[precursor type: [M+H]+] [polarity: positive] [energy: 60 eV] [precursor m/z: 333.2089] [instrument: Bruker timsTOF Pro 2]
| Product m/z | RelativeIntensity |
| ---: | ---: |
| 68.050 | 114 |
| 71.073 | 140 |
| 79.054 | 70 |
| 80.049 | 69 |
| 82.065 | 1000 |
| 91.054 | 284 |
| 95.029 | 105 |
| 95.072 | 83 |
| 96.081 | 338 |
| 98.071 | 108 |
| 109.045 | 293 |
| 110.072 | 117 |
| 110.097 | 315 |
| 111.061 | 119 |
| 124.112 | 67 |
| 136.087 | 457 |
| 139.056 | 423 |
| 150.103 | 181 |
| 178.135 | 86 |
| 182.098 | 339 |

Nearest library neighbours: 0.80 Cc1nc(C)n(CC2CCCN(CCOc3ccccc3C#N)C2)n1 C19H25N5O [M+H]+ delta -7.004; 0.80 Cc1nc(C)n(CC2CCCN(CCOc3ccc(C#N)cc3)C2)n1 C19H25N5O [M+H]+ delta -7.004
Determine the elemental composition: C18H25FN4O
Substructure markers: 109.045 = fluorobenzyl
Suggested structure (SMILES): Cc1nc(C)n(CC2CCCN(CCOc3ccccc3F)C2)n1
